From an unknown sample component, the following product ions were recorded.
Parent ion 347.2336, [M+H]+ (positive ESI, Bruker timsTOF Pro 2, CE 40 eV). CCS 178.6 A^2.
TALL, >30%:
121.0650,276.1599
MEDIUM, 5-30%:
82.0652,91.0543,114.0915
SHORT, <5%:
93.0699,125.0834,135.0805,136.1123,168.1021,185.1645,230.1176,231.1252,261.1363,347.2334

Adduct [M+H]+ -> M = 347.2336 - 1.0073 = 346.2263 Da
Searched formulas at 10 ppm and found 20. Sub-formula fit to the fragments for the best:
C20H30N2O3 +2.0 ppm, 99%
C18H32F2N2S +2.6 ppm, 60%
C14H31N6O2P +4.9 ppm, 51%
C13H27FN8O2 +6.4 ppm, 52%
A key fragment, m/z 121.0650, matches C8H9O+ derived from C20H30N2O3 and has no counterpart in C18H32F2N2S.
Preferred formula C20H30N2O3 -- +2.0 ppm, RDBE 7, strongest fragment support.
What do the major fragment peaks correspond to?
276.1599 C16H22NO3+, loss of pyrrolidine (C4H9N)
121.0650 C8H9O+, loss of C12H22N2O2
114.0915 C6H12NO+, loss of C14H19NO2
91.0543 C7H7+, loss of C13H24N2O3; benzyl/tropylium
82.0652 C5H8N+, loss of C15H23NO3
Which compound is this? 1-[(2S,4S)-4-methoxy-2-[(pyrrolidin-1-yl)methyl]pyrrolidin-1-yl]-3-(2-methoxyphenyl)propan-1-one, C20H30N2O3, SMILES COc1ccccc1CCC(=O)N1CC(OC)CC1CN1CCCC1.
